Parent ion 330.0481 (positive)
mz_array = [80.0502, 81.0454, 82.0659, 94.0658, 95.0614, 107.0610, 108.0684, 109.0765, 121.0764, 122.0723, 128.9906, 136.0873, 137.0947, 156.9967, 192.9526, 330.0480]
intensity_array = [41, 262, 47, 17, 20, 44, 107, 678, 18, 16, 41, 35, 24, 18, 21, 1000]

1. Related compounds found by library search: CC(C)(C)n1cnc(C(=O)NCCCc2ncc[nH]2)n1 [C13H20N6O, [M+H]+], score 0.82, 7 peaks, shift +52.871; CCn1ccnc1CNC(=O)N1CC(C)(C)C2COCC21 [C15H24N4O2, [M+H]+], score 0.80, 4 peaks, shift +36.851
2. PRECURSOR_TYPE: [M+H]+
3. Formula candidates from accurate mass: C13H13ClFN3O2S (+2.2 ppm), C8H16ClN5O3S2 (+7.6 ppm), C12H11NO10 (+7.7 ppm); 88 CHNOPSFCl formulas within 10 ppm
4. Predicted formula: C13H13ClFN3O2S
5. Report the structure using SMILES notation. CC1CN(S(=O)(=O)c2cc(F)ccc2Cl)Cc2c[nH]nc21
6. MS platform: Bruker timsTOF Pro 2
7. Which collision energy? 20/40/60 eV combined
8. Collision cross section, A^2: 176.3
